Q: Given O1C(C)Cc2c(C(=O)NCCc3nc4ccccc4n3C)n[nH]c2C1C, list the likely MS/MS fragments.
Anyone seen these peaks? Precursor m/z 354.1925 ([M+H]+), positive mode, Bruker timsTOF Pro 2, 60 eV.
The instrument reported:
mass	92.0502	118.0534	119.0612	131.0613	132.0693	133.0766	135.0562	143.0611	144.0690	147.0928	159.0923	179.0826
abundance	0.06	0.04	0.07	0.10	0.04	0.03	0.13	0.03	0.05	0.09	1.00	0.07
Ion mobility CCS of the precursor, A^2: 190.3
